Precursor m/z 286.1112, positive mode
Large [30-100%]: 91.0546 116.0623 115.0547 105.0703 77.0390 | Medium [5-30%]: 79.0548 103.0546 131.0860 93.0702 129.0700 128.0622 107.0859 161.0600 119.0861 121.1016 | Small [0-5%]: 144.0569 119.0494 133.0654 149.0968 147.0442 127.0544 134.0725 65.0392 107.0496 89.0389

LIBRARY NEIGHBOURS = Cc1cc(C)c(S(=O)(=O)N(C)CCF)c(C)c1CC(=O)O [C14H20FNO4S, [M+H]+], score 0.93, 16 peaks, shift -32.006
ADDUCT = [M+H]+
CANDIDATE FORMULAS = C12H17FN3O2P (-1.1 ppm), C13H19NO4S (+1.6 ppm), C16H16ClN3 (+2.3 ppm); 27 CHNOPSFCl formulas within 10 ppm
FORMULA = C13H19NO4S
GROUPS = carboxylic acid, sulfonamide, benzene ring
SMILES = Cc1cc(C)c(S(=O)(=O)N(C)C)c(C)c1CC(=O)O
INSTRUMENT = Bruker timsTOF Pro 2
COLLISION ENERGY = 60 eV
CCS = 157.0
